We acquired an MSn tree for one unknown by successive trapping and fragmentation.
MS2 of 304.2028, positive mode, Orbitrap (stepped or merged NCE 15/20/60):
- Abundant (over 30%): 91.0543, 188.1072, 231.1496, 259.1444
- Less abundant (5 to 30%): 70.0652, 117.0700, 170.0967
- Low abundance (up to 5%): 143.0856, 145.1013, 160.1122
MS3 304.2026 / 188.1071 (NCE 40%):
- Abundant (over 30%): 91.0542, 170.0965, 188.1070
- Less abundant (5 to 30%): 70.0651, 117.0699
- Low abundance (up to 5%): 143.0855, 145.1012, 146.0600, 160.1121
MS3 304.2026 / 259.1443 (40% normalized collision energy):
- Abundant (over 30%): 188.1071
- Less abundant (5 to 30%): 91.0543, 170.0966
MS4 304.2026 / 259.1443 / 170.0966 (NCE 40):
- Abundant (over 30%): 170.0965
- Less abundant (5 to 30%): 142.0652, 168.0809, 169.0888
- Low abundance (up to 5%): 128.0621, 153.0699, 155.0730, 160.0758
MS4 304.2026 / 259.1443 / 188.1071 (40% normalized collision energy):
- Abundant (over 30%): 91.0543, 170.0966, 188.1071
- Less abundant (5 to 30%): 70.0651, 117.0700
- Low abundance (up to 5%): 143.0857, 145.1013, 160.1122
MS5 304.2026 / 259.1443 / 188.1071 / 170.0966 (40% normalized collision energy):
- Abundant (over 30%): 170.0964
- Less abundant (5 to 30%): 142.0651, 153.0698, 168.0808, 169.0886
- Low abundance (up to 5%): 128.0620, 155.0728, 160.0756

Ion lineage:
C17H26N3O2+, minus C5H12N2O gives C12H14NO+
C17H26N3O2+, minus C2H7N gives C15H19N2O2+, minus C3H7NO2 gives C12H12N+
C17H26N3O2+, minus C2H7N gives C15H19N2O2+, minus C3H5NO gives C12H14NO+, minus H2O gives C12H12N+
Ion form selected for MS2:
[M+H]+
Top-ranked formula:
C17H25N3O2
Compound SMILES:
CC(NC(=O)N1CCCC1Cc1ccccc1)C(=O)N(C)C
